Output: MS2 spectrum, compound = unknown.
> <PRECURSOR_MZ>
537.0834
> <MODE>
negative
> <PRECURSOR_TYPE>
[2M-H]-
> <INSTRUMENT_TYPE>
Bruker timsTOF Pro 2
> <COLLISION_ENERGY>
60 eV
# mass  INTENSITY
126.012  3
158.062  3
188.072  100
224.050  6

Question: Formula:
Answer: C12H12ClNO4
Question: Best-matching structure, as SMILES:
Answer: O=C(O)c1cc(NC(=O)C2CCOC2)ccc1Cl
Question: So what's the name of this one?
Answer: 2-chloro-5-(oxolane-3-amido)benzoic acid
